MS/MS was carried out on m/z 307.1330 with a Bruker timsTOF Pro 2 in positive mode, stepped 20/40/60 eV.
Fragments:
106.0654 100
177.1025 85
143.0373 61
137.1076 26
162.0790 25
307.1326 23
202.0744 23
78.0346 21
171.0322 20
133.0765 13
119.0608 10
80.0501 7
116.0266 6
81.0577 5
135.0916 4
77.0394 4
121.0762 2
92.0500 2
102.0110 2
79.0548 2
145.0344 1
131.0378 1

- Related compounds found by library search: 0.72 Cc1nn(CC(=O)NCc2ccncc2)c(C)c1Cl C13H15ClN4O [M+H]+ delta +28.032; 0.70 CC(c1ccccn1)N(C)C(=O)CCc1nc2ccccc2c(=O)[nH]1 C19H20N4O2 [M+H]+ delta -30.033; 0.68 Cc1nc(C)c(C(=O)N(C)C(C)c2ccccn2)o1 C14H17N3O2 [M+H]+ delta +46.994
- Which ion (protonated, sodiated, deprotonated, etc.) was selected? [M+H]+
- Which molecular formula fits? C15H19ClN4O
- Proposed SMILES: Cc1nn(CC(=O)N(C)C(C)c2ccccn2)c(C)c1Cl
